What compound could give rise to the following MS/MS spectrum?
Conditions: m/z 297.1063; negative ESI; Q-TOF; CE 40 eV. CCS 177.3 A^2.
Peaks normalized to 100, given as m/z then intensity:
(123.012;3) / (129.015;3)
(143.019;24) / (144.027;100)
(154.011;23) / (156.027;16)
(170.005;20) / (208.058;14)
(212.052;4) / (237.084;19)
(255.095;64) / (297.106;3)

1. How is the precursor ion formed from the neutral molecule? [M-H]-
2. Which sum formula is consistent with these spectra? C14H16F2N2O3
3. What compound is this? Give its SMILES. CC(=O)N1CCC(C)(C(=O)Nc2cc(F)cc(F)c2O)C1
